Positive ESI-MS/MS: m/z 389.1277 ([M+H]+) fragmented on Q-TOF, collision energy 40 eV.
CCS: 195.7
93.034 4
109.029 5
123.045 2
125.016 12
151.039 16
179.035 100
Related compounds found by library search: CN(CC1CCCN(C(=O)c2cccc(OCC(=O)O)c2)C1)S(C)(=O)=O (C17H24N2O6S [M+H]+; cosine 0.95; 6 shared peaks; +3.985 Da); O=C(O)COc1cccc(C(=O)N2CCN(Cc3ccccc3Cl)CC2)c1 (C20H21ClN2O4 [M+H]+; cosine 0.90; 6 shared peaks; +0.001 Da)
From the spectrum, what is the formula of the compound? C20H21ClN2O4
Formula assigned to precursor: C20H22ClN2O4+
Which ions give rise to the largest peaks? 179.035 C9H7O4+, 151.039 C8H7O3+, 125.016 C7H6Cl+, 93.034 C6H5O+
Diagnostic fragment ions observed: 125.016 = chlorobenzyl
Which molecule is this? 2-(3-{4-[(3-chlorophenyl)methyl]piperazine-1-carbonyl}phenoxy)acetic acid
Tentative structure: O=C(O)COc1cccc(C(=O)N2CCN(Cc3cccc(Cl)c3)CC2)c1
